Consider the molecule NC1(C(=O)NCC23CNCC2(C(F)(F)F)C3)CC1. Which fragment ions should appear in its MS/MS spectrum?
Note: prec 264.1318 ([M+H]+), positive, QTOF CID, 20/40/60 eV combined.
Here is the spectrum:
144.063	94
162.053	307	C7H7F3N+
164.069	522	C7H9F3N+
179.080	89	C7H10F3N2+
229.095	117	C11H12F3N2+
246.122	177	C11H15F3N3+
264.133	999	C11H17F3N3O+
CCS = 151.3
